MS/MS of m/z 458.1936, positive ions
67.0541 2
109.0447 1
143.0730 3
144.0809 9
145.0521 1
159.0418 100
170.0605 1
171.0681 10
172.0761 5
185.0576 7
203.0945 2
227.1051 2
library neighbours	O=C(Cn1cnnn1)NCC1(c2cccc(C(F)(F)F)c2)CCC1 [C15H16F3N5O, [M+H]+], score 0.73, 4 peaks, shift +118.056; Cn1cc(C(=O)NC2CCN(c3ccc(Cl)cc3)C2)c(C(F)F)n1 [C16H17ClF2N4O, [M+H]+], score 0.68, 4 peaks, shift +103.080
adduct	[M+H]+
neutral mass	457.1865
formula	C26H26F3NO3
fragments	185.0576 C10H8F3+; 172.0761 C11H10NO+; 171.0681 C11H9NO+; 159.0418 C8H6F3+; 144.0809 C10H10N+
groups	carboxylic acid, benzene ring, indole, trifluoromethyl
smiles	O=C(O)CC1CCc2c1[nH]c1ccc(OCc3ccc(C4CCCC4)c(C(F)(F)F)c3)cc21
name	Etrasimod
instrument	Orbitrap ID-X
collision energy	NCE 60
